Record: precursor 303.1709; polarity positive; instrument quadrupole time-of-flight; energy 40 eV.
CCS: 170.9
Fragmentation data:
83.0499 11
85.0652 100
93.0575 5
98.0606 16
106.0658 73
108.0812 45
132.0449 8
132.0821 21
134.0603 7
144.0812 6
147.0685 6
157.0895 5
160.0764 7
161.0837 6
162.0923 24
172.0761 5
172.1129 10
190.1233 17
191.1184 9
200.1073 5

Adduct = [M+H]+
Formula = C17H22N2O3
Smiles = CC1(C(=O)Nc2cccc(CN3CCCC3=O)c2)CCCO1
